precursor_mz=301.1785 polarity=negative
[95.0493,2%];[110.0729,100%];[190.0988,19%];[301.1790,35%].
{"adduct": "[M-H]-", "formula": "C15H22N6O", "fragments": "190.0988 C10H12N3O-, 110.0729 C5H8N3-", "groups": "amide, pyrazole", "smiles": "[nH]1nc2c(c1C(=O)NCCn1cnnc1C(C)C)CCCC2", "instrument": "Bruker timsTOF Pro 2", "collision_energy": "20 eV", "ccs": "180.5"}
